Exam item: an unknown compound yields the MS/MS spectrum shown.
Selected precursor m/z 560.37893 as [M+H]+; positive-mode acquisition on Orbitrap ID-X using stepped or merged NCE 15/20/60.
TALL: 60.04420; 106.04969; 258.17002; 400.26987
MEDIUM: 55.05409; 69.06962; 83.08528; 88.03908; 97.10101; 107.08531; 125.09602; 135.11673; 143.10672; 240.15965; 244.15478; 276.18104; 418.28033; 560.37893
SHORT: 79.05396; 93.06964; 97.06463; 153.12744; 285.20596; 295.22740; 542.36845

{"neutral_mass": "559.3720", "fragments": "418.28033 C21H40NO7+; 400.26987 C21H38NO6+; 276.18104 C13H26NO5+; 258.17002 C13H24NO4+; 240.15965 C13H22NO3+; 106.04969 C3H8NO3+; 69.06962 C5H9+; 60.04420 C2H6NO+", "formula": "C29H53NO9", "class": "Amino acids, peptides, and analogues", "smiles": "O=C(CC(CCCCC(C)C)OC(=O)CC(CCC(C)C)OC(=O)CC(O)CCC(C)C)NC(CO)C(=O)O"}
